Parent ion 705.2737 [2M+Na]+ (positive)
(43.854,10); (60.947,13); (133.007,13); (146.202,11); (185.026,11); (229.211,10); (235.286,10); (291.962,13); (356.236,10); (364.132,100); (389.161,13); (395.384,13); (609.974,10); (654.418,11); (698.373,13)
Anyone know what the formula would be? C15H23N3O4S
What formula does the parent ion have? C30H46N6NaO8S2+
Main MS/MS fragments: 133.007 C3H5N2O2S+
Proposed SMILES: CC(C)OCC(=O)Nc1ccc(C(=O)N=S(C)(=O)N(C)C)cc1
Instrument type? Bruker timsTOF Pro 2
Energy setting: 60 eV
CCS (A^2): 267.3
